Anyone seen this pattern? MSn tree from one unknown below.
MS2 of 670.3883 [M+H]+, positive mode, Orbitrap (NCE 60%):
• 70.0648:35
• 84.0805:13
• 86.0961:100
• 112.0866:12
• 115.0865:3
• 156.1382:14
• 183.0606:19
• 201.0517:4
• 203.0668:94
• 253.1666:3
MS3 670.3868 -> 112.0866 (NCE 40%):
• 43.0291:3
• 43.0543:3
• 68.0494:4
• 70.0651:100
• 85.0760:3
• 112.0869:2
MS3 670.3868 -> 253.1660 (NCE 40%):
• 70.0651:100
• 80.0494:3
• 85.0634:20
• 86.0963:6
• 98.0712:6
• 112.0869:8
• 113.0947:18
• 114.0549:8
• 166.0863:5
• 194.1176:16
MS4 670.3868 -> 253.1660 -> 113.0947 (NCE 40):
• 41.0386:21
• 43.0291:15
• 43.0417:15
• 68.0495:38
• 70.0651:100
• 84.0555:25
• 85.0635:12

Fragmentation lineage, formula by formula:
C35H50F2N7O4+ -(C30H40F2N4O4)-> C5H10N3+
C35H50F2N7O4+ -(C23H29F2N3O2)-> C12H21N4O2+ -(C7H10NO2)-> C5H11N3+
Q: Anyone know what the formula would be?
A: C35H49F2N7O4
Q: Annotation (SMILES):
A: CCC(CC)(NC(=O)C(C)C)C(=O)NC(CCCN=C(N)N)C(=O)NC1(C(=O)NC(c2ccc(F)cc2)c2ccc(F)cc2)CCCC1
